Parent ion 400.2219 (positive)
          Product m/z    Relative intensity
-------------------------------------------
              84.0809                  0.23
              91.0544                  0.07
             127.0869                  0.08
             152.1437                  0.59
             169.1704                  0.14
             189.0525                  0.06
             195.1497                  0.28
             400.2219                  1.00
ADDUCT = [M+H]+
CANDIDATE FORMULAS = C16H30N7O3P (-0.4 ppm), C20H28F3N3O2 (+3.2 ppm), C18H25N9O2 (+3.8 ppm), C17H37NO5S2 (+8.3 ppm), C19H34N3O2PS (+9.2 ppm); 67 CHNOPSFCl formulas within 10 ppm
FORMULA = C20H28F3N3O2
FRAGMENTS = 195.1497 C11H19N2O+; 189.0525 C9H8F3O+; 169.1704 C10H21N2+; 152.1437 C10H18N+; 127.0869 C6H11N2O+; 91.0544 C7H7+; 84.0809 C5H10N+
DIAGNOSTIC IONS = 91.0544 = benzyl/tropylium, 84.0809 = tetrahydropyridinium (piperidine type)
RDBE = 7
SMILES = O=C(NCc1ccccc1OCC(F)(F)F)NC1CCN(C2CCCC2)CC1
INSTRUMENT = Bruker timsTOF Pro 2
COLLISION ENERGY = 20/40/60 eV combined
CCS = 189.8
